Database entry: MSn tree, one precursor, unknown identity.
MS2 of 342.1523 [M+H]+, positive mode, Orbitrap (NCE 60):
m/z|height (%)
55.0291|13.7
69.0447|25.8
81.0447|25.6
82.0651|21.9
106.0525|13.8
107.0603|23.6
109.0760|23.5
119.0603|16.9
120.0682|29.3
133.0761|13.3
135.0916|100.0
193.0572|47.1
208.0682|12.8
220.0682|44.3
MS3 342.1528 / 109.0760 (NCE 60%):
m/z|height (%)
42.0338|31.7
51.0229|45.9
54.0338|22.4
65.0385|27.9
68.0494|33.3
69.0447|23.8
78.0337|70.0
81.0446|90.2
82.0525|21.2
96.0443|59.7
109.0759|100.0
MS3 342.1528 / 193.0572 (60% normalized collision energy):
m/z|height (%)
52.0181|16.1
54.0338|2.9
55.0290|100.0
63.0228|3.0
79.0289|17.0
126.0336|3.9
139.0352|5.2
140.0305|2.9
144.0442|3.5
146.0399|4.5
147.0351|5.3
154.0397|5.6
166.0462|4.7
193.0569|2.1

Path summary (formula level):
C18H18F2N5+, minus C12H9F2N3 gives C6H9N2+
C18H18F2N5+, minus C8H11N3 gives C10H7F2N2+
Composition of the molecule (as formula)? C18H17F2N5. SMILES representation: Fc1cccc(F)c1-c1ccc(N2CCC(c3ncc[nH]3)CC2)nn1.
